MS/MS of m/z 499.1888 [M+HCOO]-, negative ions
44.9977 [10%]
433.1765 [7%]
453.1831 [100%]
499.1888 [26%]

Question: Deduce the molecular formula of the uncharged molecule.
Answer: C24H32ClFO5
Question: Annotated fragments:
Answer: 453.1831 C24H31ClFO5-
Question: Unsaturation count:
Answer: 8
Question: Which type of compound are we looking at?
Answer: Steroids and steroid derivatives / Pregnane steroids
Question: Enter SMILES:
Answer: CC1(C)OC2CC3C4CCC5=CC(=O)CCC5(C)C4(F)C(O)CC3(C)C2(C(=O)CCl)O1
Question: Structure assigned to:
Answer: halcinonide
Question: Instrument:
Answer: Orbitrap ID-X
Question: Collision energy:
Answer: NCE 15/20/60 merged
